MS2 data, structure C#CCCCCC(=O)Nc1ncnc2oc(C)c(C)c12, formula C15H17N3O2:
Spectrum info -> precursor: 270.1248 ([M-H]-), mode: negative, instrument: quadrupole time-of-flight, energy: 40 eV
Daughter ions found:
over 30%	162.068
5 to 30%	147.044, 160.051
up to 5%	92.048, 92.054, 117.046, 119.059
CCS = 168.4
